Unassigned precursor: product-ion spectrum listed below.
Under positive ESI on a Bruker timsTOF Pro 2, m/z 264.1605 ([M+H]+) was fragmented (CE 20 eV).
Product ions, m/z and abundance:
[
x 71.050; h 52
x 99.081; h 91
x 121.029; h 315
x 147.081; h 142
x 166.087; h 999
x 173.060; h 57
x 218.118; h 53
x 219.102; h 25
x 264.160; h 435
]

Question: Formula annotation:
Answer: C15H21NO3
Question: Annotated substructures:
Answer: amide, benzene ring
Question: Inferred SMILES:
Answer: c1(C(=O)NCC)ccc(OC2CC(OCC)C2)cc1
Question: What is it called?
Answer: 4-(3-ethoxycyclobutoxy)-N-ethylbenzamide
